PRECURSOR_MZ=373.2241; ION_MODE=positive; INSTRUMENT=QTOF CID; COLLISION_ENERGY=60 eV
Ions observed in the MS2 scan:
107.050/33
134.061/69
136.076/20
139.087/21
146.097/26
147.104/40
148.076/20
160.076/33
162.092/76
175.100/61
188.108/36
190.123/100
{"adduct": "[M+H]+", "fragments": "190.123 C12H16NO+, 188.108 C12H14NO+, 175.100 C9H11N4+, 162.092 C10H12NO+, 160.076 C10H10NO+, 147.104 C10H13N+, 134.061 C8H8NO+, 107.050 C7H7O+", "formula": "C20H28N4O3", "rdbe": "9", "groups": "lactam, methoxy, aniline nitrogen, urea, benzene ring, piperidine, piperazine", "smiles": "COc1cccc(N2CCCC(NC(=O)N3CCN(C4CC4)C(=O)C3)C2)c1"}
